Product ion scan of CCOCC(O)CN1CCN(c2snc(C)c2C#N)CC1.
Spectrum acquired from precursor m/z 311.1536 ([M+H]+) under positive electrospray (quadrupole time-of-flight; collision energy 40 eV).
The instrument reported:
strong (>30%): 221.086 206.063
medium (5-30%): 178.044 150.013 70.066 265.113 193.056 247.102 205.056 180.059 165.044 190.043 166.044 152.029
weak (<5%): 191.041 204.059 98.084 232.078 151.033 97.077
